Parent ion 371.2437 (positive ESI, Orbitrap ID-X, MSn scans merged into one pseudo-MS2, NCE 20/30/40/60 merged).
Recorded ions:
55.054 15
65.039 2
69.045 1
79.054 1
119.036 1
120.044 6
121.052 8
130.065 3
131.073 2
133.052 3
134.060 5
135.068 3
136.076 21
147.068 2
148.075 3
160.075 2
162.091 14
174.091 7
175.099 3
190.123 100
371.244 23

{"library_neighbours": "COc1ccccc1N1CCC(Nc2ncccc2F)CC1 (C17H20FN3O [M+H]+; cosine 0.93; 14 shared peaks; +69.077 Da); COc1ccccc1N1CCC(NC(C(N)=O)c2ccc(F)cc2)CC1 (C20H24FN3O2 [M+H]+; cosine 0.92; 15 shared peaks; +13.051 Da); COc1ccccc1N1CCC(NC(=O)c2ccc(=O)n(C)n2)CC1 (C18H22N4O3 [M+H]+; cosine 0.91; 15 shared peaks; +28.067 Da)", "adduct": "[M+H]+", "neutral_mass": "370.2369", "formula": "C21H30N4O2", "fragments": "190.123 C12H16NO+, 162.091 C10H12NO+, 136.076 C8H10NO+, 121.052 C7H7NO+, 55.054 C4H7+", "smiles": "COc1ccccc1N1CCC(NC2CC(Cn3cccn3)CC2O)CC1"}
